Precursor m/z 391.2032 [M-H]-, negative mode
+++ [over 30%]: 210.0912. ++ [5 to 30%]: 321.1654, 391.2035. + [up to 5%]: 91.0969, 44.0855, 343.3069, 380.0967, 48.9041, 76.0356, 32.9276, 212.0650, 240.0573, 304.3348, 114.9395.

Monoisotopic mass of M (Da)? 392.2100
Anyone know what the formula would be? C24H28N2O3
Identify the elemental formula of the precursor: C24H27N2O3-
Elucidated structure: CC(C)C(=O)N1CCC(C(=O)Nc2cccc(-c3ccc4c(c3)CCO4)c2)CC1
Instrument: Bruker timsTOF Pro 2
Energy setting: 40 eV
Collision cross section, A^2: 223.2
